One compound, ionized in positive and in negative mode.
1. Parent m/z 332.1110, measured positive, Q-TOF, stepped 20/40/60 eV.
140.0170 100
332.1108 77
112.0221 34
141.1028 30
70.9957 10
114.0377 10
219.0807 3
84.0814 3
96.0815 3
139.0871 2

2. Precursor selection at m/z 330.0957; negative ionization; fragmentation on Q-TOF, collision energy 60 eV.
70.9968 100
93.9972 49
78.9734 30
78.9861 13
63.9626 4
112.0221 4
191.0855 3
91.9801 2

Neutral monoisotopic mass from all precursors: 331.1037 from 332.1110 as [M+H]+, 331.1030 from 330.0957 as [M-H]-.
Q: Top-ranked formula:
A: C13H21N3O3S2
Q: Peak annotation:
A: from the [M+H]+ precursor, 219.0807 C8H15N2O3S+, 141.1028 C7H13N2O+, 140.0170 C6H6NOS+, 114.0377 C5H8NS+, 112.0221 C5H6NS+
Q: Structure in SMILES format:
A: Cc1nc(C)c(C(=O)N2CCCCC2CNS(C)(=O)=O)s1
Q: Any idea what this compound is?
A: N-{[1-(2,4-dimethyl-1,3-thiazole-5-carbonyl)piperidin-2-yl]methyl}methanesulfonamide
